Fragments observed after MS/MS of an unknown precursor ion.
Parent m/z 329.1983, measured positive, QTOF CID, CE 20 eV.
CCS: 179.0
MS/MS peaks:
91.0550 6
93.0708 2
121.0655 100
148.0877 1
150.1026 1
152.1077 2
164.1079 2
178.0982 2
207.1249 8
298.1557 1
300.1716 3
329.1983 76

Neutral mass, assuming [M+H]+: 329.1983 - 1.0073 = 328.1910 Da.
Elemental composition C18H24N4O2 (+3.3 ppm, RDBE 9), picked from 27 formulas within 10 ppm.
Product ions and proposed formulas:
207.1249 C10H15N4O+, loss of C8H10O
121.0655 C8H9O+, loss of C10H16N4O
91.0550 C7H7+, loss of C11H18N4O2; benzyl/tropylium
Here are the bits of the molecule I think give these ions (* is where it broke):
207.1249 *N(C)C(=O)C1CNCC1c1cnn(C)c1
121.0655 *Cc1ccccc1OC
91.0550 *Cc1ccccc1*
The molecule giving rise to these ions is COc1ccccc1CN(C)C(=O)C1CNCC1c1cnn(C)c1 (C18H24N4O2).
